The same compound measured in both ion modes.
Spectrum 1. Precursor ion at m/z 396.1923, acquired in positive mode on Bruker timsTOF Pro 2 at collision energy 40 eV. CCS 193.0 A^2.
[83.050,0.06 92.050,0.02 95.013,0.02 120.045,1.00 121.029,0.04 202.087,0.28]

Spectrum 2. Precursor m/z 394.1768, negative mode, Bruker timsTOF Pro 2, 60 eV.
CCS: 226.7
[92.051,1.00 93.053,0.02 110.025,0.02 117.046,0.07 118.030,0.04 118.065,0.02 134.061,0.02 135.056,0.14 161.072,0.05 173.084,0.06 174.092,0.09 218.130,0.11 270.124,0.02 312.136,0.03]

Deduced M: 395.1850 from 396.1923 as [M+H]+; 395.1841 from 394.1768 as [M-H]-.
Chemical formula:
C22H25N3O4
Note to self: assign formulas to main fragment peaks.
from the [M-H]- precursor, 218.130 C12H16N3O-; 174.092 C11H12NO-; 135.056 C7H7N2O-; 117.046 C7H5N2-; 92.051 C6H6N-
Tentative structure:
CC1CC1C(=O)Nc1ccc(C(=O)NC2CCN(C(=O)c3ccco3)CC2)cc1
